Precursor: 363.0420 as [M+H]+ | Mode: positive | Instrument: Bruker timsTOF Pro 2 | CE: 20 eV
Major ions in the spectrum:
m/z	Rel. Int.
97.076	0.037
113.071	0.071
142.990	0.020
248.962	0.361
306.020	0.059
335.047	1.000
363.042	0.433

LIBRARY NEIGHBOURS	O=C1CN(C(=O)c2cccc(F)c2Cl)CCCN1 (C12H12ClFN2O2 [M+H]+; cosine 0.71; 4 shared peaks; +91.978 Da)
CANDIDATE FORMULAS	C13H15ClN2O6S (+2.2 ppm), C11H17ClFO8P (+3.8 ppm), C13H9F3N2O7 (-4.0 ppm), C10H13ClF2N2O8 (+5.2 ppm), C7H15Cl2F3N4O5 (-6.7 ppm); 167 CHNOPSFCl formulas within 10 ppm
FORMULA	C13H15ClN2O6S
FRAGMENTS	335.047 C12H16ClN2O5S+; 248.962 C8H6ClO5S+; 113.071 C5H9N2O+
NEUTRAL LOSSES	CO (carbon monoxide) to 335.047
GROUPS	carboxylic acid, lactam, sulfonamide, benzene ring, piperazine, aryl chloride
NAME	2-{2-chloro-4-[(3-methyl-5-oxopiperazin-1-yl)sulfonyl]phenoxy}acetic acid
SMILES	O=S(=O)(c1ccc(OCC(=O)O)c(Cl)c1)N1CC(=O)NC(C)C1
